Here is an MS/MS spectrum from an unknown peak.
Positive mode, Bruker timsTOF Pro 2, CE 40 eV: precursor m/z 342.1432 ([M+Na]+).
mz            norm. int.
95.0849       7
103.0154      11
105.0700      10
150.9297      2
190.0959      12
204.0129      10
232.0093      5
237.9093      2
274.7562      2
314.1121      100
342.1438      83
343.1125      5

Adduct [M+Na]+ -> M = 342.1432 - 22.9892 = 319.1540 Da
The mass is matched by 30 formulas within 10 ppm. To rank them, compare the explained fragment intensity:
C16H21N3O4 +2.4 ppm, 90%
C14H23F2N3OS +3.1 ppm, 90%
C9H21N9O2S +0.3 ppm, 84%
C17H17N7 -1.8 ppm, 84%
C16H22ClN5 -7.5 ppm, 84%
Tied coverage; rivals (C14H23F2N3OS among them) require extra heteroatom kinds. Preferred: C16H21N3O4, +2.4 ppm, RDBE 8.
Interpreting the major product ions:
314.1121 C14H17N3NaO4+, loss of ethylene (C2H4)
190.0959 C8H13N3NaO+, loss of C8H8O3
103.0154 C5H4NaO+, loss of C11H17N3O3
Observed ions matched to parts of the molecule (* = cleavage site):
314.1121 *OC(=O)c1ccc(CNC(=O)c2cc(C(C)C)n(C)n2)o1
190.0959 *NC(=O)c1cc(C(C)C)n(C)n1
103.0154 *Cc1ccc(*)o1
Identified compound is ethyl 5-({[1-methyl-5-(propan-2-yl)-1H-pyrazol-3-yl]formamido}methyl)furan-2-carboxylate; C16H21N3O4; CCOC(=O)c1ccc(CNC(=O)c2cc(C(C)C)n(C)n2)o1
